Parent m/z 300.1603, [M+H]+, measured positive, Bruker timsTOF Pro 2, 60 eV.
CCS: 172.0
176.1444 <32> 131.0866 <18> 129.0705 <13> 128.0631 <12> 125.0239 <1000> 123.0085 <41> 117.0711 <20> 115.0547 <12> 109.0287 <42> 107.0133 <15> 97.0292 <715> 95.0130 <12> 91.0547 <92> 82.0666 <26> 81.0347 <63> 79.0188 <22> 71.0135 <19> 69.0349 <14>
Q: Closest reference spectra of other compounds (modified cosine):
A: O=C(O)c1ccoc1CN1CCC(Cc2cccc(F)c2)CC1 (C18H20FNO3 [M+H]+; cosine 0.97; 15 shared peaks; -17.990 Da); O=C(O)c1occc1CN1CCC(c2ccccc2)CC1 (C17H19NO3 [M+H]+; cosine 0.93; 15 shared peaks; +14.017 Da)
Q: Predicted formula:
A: C18H21NO3
Q: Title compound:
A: 2-[(4-benzylpiperidin-1-yl)methyl]furan-3-carboxylic acid
Q: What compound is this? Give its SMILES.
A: O=C(O)c1ccoc1CN1CCC(Cc2ccccc2)CC1
